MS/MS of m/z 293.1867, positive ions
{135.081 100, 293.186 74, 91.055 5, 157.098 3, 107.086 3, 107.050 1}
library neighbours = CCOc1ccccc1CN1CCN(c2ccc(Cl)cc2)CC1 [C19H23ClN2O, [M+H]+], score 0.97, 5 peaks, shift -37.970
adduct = [M+H]+
formula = C16H24N2O3
precursor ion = C16H25N2O3+
smiles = CCOc1ccccc1CN1CCN(CC(=O)O)C(C)C1
name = 2-{4-[(2-ethoxyphenyl)methyl]-2-methylpiperazin-1-yl}acetic acid
instrument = Bruker timsTOF Pro 2
collision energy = 20 eV
ccs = 165.2
